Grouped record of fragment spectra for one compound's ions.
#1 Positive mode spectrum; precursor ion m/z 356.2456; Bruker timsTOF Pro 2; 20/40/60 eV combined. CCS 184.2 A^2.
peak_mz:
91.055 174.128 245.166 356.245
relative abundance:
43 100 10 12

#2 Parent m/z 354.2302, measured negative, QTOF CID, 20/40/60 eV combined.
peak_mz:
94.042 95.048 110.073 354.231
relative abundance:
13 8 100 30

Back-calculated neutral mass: 355.2383 from 356.2456 as [M+H]+; 355.2375 from 354.2302 as [M-H]-.
1. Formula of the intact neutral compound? C20H29N5O
2. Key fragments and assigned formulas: from the [M-H]- precursor, 110.073 C5H8N3-, 95.048 C6H7O-, 94.042 C4H4N3-
3. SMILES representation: CC(C)c1nncn1CCNC(=O)C1CCCCN1Cc1ccccc1
